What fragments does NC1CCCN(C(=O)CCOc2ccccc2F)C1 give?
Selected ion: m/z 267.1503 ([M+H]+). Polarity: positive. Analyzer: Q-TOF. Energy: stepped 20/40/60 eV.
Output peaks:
84.0819(100) C5H10N+; 250.1242(92) C14H17FNO2+; 267.1507(57) C14H20FN2O2+; 125.0405(23) C7H6FO+; 95.0303(14) C6H4F+; 97.0459(12) C6H6F+; 138.0923(12); 155.1187(7) C8H15N2O+; 167.0511(7) C9H8FO2+; 77.0399(5); 75.0240(3); 137.1080(3); 110.0612(2)
CCS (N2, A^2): 158.0
